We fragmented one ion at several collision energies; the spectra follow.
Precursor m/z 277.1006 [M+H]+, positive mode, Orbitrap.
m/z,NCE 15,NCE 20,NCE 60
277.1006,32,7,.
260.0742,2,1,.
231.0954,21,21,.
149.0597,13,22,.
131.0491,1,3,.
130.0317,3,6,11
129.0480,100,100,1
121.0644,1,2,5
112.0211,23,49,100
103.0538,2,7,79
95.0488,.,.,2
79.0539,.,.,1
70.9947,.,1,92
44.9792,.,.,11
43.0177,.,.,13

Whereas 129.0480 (C5H9N2S+) is the most intense fragment under gentle conditions, 112.0211 (C5H6NS+) prevails under harsh ones.
{"fragments": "231.0954 C13H15N2S+; 149.0597 C9H9O2+; 129.0480 C5H9N2S+; 112.0211 C5H6NS+; 103.0538 C8H7+; 43.0177 C2H3O+", "formula": "C14H16N2O2S", "smiles": "Cc1nc(CNC(C)(C(=O)O)c2ccccc2)cs1"}
